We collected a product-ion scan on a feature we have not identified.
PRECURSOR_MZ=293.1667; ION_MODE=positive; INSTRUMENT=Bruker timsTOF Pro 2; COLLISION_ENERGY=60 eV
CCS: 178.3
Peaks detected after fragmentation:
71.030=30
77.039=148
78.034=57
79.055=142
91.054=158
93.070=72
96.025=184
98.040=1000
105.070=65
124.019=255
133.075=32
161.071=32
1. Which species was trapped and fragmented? [M+H]+
2. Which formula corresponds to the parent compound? C16H21FN2O2
3. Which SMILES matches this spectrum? O=C(c1ccncc1F)N1CCC2(CCC(O)CC2)CC1
4. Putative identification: 3-(3-fluoropyridine-4-carbonyl)-3-azaspiro[5.5]undecan-9-ol
